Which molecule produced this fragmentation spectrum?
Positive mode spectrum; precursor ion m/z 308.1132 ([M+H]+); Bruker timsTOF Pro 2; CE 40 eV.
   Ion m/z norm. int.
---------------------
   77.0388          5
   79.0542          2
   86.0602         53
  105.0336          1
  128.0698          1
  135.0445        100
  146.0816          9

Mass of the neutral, [M+H]+ basis: 308.1132 - 1.0073 = 307.1059 Da
Accurate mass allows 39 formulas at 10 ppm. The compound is C15H17NO6 (+1.1 ppm, 8 rings plus double bonds).
With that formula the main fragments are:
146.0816 C6H12NO3+, loss of C9H6O3
135.0445 C8H7O2+, loss of C7H11NO4; methylenedioxybenzyl or methoxybenzoyl
86.0602 C4H8NO+, loss of C11H10O5
77.0388 C6H5+, loss of C9H13NO6; phenyl
Compound: O=C(O)CC1COCCN1C(=O)Cc1ccc2c(c1)OCO2; Formula: C15H17NO6
